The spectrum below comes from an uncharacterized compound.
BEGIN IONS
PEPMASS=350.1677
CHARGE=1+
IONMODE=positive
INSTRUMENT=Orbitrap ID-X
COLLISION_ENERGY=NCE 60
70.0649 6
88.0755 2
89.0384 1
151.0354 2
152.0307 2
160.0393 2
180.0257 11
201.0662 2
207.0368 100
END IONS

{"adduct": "[M+H]+", "formula": "C18H21F2N3O2", "smiles": "CC1(O)CN(C(=O)c2cn(C(C)(C)C)nc2-c2ccc(F)cc2F)C1"}
